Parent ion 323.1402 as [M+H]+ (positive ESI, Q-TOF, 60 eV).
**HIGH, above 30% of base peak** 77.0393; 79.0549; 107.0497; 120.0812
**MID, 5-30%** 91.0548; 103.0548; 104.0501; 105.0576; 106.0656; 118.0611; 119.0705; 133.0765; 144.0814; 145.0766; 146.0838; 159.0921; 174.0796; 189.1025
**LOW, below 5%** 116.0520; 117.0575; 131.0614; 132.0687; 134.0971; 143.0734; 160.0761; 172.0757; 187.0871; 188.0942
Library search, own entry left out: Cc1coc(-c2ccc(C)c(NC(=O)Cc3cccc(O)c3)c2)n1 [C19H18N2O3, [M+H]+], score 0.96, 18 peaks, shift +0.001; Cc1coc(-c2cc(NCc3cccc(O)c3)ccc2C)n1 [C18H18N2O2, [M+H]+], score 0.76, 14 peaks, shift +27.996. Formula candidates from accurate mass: C11H22F4N2O2S (-2.8 ppm), C19H18N2O3 (+3.7 ppm), C10H21F3N2O6 (-7.0 ppm), C14H18F4N2O2 (+7.7 ppm), C8H20F2N4O7 (+9.1 ppm); 47 CHNOPSFCl formulas within 10 ppm. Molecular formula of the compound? C19H18N2O3. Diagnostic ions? 77.0393 = phenyl. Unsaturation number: 12. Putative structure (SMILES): Cc1coc(-c2ccc(C)c(NC(=O)Cc3ccccc3O)c2)n1.
